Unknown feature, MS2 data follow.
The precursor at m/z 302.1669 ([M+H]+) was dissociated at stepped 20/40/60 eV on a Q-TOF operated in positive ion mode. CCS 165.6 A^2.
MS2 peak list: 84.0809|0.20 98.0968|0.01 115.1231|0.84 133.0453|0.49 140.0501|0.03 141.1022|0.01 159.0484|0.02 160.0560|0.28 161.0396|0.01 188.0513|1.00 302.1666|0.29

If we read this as [M+H]+, the neutral should be 302.1669 - 1.0073 = 301.1596 Da.
Formula: C17H20FN3O, +1.9 ppm, RDBE 9 (one of 21 candidates at 10 ppm).
Interpreting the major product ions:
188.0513 C11H7FNO+, loss of C6H14N2
160.0560 C10H7FN+, loss of C7H14N2O
115.1231 C6H15N2+, loss of C11H6FNO
84.0809 C5H10N+, loss of C12H11FN2O
Result: ({1-[4-(4-fluorophenyl)-1H-pyrrole-3-carbonyl]pyrrolidin-3-yl}methyl)(methyl)amine | C17H20FN3O | CNCC1CCN(C(=O)c2c[nH]cc2-c2ccc(F)cc2)C1
